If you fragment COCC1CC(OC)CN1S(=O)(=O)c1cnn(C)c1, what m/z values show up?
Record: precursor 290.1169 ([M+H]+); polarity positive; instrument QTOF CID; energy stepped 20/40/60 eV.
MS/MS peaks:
- >30%: 98.060 113.084 145.007 162.103 258.091
- 5-30%: 68.050 80.050 82.066 129.012 148.043 176.038 226.065
CCS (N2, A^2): 157.2
